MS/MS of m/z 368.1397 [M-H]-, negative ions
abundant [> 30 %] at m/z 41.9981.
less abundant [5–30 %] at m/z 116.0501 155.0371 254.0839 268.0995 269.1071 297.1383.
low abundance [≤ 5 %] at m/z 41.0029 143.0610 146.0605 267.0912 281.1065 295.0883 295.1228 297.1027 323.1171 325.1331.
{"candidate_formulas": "C13H25F2N5OS2 (+0.3 ppm), C18H19F4N3O (+1.5 ppm), C23H19N3O2 (-2.0 ppm), C16H24FN5S2 (+3.4 ppm), C16H24N3O5P (+4.4 ppm); 39 CHNOPSFCl formulas within 5 ppm", "formula": "C23H19N3O2", "instrument": "Orbitrap ID-X", "collision_energy": "60% (normalized)"}
